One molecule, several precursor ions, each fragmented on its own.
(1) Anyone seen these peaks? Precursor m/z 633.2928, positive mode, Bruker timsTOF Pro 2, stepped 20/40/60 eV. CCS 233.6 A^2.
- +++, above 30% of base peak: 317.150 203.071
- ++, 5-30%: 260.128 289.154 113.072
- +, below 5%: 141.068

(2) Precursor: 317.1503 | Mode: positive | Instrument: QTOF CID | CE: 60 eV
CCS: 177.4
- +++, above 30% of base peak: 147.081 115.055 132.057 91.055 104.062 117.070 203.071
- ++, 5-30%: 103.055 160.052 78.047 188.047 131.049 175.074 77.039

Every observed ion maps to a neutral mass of 316.1428 from 633.2928 as [2M+H]+; 316.1430 from 317.1503 as [M+H]+.
Q: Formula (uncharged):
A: C17H20N2O4
Q: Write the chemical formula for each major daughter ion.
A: from the [M+H]+ precursor, 203.071 C12H11O3+; 147.081 C10H11O+; 132.057 C9H8O+; 117.070 C9H9+; 115.055 C9H7+
Q: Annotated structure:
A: COc1cc(C)cc2c(C)c(C(=O)N3CC(=O)NC(C)C3)oc12
